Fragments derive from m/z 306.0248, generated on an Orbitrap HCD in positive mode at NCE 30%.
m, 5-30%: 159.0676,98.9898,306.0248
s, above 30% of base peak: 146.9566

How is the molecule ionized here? [M+H]+. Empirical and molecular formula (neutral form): C14H11NO3S2. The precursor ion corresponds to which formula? C14H12NO3S2+. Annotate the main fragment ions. 159.0676 C10H9NO+; 146.9566 C4H3O2S2+. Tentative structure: Cc1cc(=O)n(S(=O)(=O)c2cccs2)c2ccccc12.
